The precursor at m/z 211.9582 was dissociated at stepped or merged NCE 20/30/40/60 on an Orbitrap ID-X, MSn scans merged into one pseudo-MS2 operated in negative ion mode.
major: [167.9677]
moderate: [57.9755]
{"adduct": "[M-H]-", "neutral_mass": "212.9651", "formula": "C8H4ClNO2S", "precursor_ion": "C8H3ClNO2S-", "fragments": "167.9677 C7H3ClNS-", "smiles": "O=C(O)c1nc2cc(Cl)ccc2s1"}
